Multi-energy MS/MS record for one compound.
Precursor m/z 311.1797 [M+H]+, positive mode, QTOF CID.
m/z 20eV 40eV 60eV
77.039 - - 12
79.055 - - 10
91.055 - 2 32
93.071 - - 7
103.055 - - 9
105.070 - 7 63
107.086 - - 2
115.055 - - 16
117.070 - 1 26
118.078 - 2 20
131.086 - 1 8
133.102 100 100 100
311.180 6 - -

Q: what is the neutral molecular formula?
C16H26N2O2S
Structure, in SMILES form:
Cc1cc(C)c(C)cc1CN1CCC(S(=O)(=O)NCC)C1
